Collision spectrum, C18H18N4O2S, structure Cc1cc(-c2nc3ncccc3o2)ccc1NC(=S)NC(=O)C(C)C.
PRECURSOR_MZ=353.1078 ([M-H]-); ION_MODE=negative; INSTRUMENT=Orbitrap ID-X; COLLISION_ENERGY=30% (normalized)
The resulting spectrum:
Mz = np.array([86.0604, 224.0817, 249.0768])
ab = np.array([100, 97, 22])
